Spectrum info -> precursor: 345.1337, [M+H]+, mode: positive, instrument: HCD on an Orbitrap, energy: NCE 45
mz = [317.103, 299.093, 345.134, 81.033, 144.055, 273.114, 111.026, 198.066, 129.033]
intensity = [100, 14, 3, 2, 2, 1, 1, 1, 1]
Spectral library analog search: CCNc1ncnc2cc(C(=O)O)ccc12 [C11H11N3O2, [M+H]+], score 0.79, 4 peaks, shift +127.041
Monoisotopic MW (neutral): 344.1273
Which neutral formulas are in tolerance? C12H26ClN2O5P (-1.1 ppm), C19H20O6 (+1.3 ppm), C20H16N4O2 (-2.6 ppm), C12H18ClFN8O (-3.5 ppm), C12H23ClF2N4OS (+4.4 ppm); 36 CHNOPSFCl formulas within 5 ppm
Composition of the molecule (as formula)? C20H16N4O2
Main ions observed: 317.103 C18H13N4O2+, 299.093 C18H11N4O+
Sum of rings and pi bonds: 15
Structure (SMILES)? CCOC(=O)c1cnc2nc(-c3ccccc3)nn2c1-c1ccccc1
